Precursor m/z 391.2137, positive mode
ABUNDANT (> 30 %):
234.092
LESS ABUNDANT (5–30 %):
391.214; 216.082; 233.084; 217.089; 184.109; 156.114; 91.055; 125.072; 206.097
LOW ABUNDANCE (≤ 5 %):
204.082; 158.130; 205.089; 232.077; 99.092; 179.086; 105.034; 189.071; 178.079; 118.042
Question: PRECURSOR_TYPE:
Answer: [M+H]+
Question: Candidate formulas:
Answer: C23H26N4O2 (+2.2 ppm), C13H30N10S2 (-8.2 ppm), C17H31FN4O3S (-9.4 ppm); 75 CHNOPSFCl formulas within 10 ppm
Question: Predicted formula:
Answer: C23H26N4O2
Question: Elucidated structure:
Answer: CNC(=O)CN1CCN(C(=O)c2cc3ccccc3n2Cc2ccccc2)CC1
Question: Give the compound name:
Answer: 2-[4-(1-benzyl-1H-indole-2-carbonyl)piperazin-1-yl]-N-methylacetamide
Question: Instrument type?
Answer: Bruker timsTOF Pro 2
Question: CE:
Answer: 20/40/60 eV combined
Question: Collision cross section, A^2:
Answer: 194.9
